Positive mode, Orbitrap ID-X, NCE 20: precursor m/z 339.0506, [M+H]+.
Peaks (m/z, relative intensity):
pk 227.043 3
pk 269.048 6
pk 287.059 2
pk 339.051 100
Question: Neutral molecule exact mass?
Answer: 338.0434
Question: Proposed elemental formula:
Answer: C16H10ClF3N2O
Question: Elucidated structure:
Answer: c1(Cc2nc(C(=O)C(F)(F)F)c3ccccn23)ccc(Cl)cc1
